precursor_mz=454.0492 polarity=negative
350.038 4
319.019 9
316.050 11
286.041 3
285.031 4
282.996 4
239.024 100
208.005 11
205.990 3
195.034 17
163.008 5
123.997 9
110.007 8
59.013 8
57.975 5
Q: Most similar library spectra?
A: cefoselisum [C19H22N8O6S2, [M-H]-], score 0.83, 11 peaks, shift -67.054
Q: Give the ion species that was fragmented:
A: [M-H]-
Q: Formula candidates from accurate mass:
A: C20H17F3NO4PS (-0.7 ppm), C16H17N5O7S2 (-1.0 ppm), C11H18ClF3N5O7P (-4.3 ppm); 176 CHNOPSFCl formulas within 5 ppm
Q: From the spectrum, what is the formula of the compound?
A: C16H17N5O7S2
Q: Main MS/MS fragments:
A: 239.024 C8H7N4O3S-, 195.034 C7H7N4OS-, 123.997 C4H2N3S-, 110.007 C5H4NS-, 59.013 C2H3O2-
Q: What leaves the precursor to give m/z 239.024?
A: C8H9NO4S
Q: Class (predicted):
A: Lactams / Beta lactams
Q: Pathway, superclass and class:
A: Amino acids and Peptides / β-lactams
Q: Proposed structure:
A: CC(=O)OCC1=C(C(=O)O)N2C(=O)C(NC(=O)C(=NOC)c3csc(N)n3)C2SC1
Q: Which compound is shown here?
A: cefotaxime
Q: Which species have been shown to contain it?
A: Melodinus khasianus, Melodinus cochinchinensis
Q: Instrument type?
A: Orbitrap ID-X
Q: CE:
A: NCE 20%
